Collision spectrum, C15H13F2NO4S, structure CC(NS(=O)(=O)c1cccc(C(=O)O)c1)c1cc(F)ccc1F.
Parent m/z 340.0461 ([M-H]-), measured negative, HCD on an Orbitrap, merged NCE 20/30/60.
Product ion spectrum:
| mass | height (%) | ion |
| ----- | ----- | ----- |
| 61.9704 | 5.4 | NOS- |
| 63.9622 | 8.2 | O2S- |
| 64.9701 | 7.0 | HO2S- |
| 79.9809 | 37.5 | H2NO2S- |
| 92.0506 | 2.4 |  |
| 93.0146 | 11.2 | C6H2F- |
| 113.0209 | 100.0 | C6H3F2- |
| 141.0013 | 5.5 | C6H5O2S- |
| 156.0119 | 90.6 |  |
| 157.0108 | 2.6 |  |
| 182.0275 | 19.5 |  |
| 220.0243 | 31.2 |  |
| 296.0556 | 58.8 | C14H12F2NO2S- |
| 340.0456 | 43.1 | C15H12F2NO4S- |
